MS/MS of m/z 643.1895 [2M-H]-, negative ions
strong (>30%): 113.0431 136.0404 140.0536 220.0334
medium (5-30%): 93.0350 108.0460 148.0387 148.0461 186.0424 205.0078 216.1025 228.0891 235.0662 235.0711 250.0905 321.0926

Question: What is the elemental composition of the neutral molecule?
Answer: C15H18N2O4S
Question: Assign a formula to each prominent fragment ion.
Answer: 205.0078 C9H5N2O2S-, 148.0387 C8H6NO2-, 140.0536 C7H10NS-, 136.0404 C7H6NO2-, 108.0460 C6H6NO-
Question: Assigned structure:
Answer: Cc1oc(CNC(=O)c2scnc2C(C)(C)C)cc1C(=O)O
Question: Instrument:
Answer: Bruker timsTOF Pro 2
Question: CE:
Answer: 60 eV
Question: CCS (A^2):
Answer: 247.1
